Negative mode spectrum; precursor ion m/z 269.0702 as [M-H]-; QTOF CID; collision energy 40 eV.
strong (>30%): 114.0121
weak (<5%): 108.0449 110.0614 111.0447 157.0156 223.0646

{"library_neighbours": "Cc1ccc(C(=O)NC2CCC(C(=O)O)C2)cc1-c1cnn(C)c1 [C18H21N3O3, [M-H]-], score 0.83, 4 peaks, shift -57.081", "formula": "C12H15ClN2O3", "fragments": "114.0121 C5H5ClN-, 111.0447 C6H7O2-, 110.0614 C6H8NO-", "smiles": "Cn1cc(Cl)cc1C(=O)NC1(C(=O)O)CCCC1"}
